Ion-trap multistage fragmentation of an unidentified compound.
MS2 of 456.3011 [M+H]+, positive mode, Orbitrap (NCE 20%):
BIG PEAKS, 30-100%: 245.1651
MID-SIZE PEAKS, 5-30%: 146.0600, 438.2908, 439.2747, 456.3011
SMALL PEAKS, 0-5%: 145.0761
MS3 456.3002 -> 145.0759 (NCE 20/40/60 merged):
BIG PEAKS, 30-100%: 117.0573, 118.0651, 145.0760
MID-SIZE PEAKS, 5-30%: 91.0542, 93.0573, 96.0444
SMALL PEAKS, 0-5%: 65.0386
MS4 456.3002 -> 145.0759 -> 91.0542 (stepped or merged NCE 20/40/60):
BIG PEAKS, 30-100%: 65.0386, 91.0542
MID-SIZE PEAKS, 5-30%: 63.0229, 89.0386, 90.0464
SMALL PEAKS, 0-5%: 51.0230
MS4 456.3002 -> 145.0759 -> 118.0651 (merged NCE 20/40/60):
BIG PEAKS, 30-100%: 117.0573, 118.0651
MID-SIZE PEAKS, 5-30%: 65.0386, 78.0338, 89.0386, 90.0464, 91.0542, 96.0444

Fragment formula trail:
C30H38N3O+ -(C21H29NO)-> C9H9N2+ -(C2H2N2)-> C7H7+
C30H38N3O+ -(C21H29NO)-> C9H9N2+ -(CHN)-> C8H8N+
Which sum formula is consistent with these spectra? C30H37N3O
Structure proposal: CCCc1ccc(-c2ccc(N(CC(N)C(C)CC)C(=O)C3CC3c3ccccn3)cc2)cc1
Identify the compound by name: (1R,2R)-2-PCCA
